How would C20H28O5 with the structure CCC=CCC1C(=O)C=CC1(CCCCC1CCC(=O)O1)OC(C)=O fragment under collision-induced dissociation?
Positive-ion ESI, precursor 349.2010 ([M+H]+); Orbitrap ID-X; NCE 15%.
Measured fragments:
mass/charge	rel. int. [%]	Ion
149.096	9	C10H13O+
189.128	5	C13H17O+
253.159	5	C18H21O+
271.170	10	C18H23O2+
289.180	100	C18H25O3+
307.191	3	C18H27O4+
349.199	4
